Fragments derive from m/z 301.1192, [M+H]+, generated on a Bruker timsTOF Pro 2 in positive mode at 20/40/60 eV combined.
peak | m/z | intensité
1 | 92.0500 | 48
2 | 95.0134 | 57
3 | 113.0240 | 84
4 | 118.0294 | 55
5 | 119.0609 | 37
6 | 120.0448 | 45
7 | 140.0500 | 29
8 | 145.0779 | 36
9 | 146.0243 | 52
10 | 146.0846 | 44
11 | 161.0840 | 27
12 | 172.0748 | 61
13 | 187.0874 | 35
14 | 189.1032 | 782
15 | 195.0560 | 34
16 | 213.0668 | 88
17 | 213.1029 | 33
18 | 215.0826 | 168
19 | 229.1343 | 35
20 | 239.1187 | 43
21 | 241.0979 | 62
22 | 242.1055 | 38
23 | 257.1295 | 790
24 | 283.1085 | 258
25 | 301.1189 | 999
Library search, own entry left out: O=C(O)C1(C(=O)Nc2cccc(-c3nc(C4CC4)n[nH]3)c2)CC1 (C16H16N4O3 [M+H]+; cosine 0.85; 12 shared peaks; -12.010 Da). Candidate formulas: C9H16N8O2S (+0.8 ppm), C16H22ClFS (+1.5 ppm), C19H15F3 (-2.2 ppm), C16H16N2O4 (+3.1 ppm), C10H17N6O3P (+6.5 ppm); 43 CHNOPSFCl formulas within 10 ppm. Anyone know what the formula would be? C16H16N2O4. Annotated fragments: 283.1085 C16H15N2O3+; 257.1295 C15H17N2O2+; 241.0979 C14H13N2O2+; 215.0826 C12H11N2O2+; 213.0668 C12H9N2O2+; 189.1032 C11H13N2O+; 172.0748 C11H10NO+; 113.0240 C5H5O3+. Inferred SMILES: Cc1nc(-c2cccc(NC(=O)C3(C(=O)O)CC3)c2)oc1C. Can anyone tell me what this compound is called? 1-{[3-(4,5-dimethyl-1,3-oxazol-2-yl)phenyl]carbamoyl}cyclopropane-1-carboxylic acid.
